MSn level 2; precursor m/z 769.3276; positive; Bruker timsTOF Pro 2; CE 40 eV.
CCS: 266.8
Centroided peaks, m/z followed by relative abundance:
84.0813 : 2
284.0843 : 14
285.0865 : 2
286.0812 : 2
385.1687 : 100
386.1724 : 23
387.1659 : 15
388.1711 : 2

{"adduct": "[2M+H]+", "formula": "C22H25ClN2O2", "fragments": "284.0843 C17H15ClNO+", "smiles": "O=C(c1cccc(NC2CC(c3ccccc3Cl)C2)c1)N1CCCC(O)C1"}
